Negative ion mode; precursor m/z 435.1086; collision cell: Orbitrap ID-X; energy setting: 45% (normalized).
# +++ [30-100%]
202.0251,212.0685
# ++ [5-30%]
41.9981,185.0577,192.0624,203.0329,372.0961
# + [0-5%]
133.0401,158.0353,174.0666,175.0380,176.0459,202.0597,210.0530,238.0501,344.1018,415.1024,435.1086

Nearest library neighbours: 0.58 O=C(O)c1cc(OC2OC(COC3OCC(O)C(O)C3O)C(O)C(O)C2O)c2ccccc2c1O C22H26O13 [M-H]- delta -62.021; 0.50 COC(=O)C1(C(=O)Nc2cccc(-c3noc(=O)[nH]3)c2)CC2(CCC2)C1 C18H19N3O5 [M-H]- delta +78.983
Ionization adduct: [M-H]-
Which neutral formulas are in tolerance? C20H16F4N4O3 (+0.1 ppm), C18H26Cl2N2O6 (-2.1 ppm), C10H17F5N10O2S (-4.1 ppm); 136 CHNOPSFCl formulas within 5 ppm
What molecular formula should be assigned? C20H16F4N4O3
Annotated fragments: 212.0685 C11H9F3N-, 185.0577 C10H8F3-, 41.9981 CNO-
Rings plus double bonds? 13
Molecular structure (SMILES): Cc1cc(C(=O)N2CCC(F)(c3cccc(C(F)(F)F)c3)C2)nc2[nH]c(=O)[nH]c(=O)c12
